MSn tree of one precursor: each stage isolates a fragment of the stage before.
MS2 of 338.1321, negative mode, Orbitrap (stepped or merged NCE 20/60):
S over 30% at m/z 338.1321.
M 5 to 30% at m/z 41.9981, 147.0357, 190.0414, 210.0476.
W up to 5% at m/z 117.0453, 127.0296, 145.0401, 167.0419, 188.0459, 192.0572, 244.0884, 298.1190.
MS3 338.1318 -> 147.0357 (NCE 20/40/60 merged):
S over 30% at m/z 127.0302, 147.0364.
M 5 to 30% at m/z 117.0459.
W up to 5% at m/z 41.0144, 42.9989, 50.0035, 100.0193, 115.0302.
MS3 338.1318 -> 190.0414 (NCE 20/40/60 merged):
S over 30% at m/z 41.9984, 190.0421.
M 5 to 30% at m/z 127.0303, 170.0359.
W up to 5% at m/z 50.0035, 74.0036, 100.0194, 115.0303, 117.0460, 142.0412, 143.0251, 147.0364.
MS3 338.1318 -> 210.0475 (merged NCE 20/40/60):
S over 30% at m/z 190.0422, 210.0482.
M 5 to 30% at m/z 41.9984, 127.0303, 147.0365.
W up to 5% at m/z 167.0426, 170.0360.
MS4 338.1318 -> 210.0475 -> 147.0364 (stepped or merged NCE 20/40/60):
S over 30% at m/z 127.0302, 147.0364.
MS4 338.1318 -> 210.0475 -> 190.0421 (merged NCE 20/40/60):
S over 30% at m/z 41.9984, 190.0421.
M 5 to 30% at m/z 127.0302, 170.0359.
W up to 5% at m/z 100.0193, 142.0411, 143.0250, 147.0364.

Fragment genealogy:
C16H18F2N3O3- -(C8H14FNO3)-> C8H4FN2-
C16H18F2N3O3- -(C4H13FO3)-> C12H5FN3- -(C4HN)-> C8H4FN2-
C16H18F2N3O3- -(C4H13FO3)-> C12H5FN3- -(FH)-> C12H4N3-
adduct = [M-H]-
formula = C16H19F2N3O3
smiles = O=C(NC1(CCO)CCOCC1)c1cccc2[nH]c(C(F)F)nc12
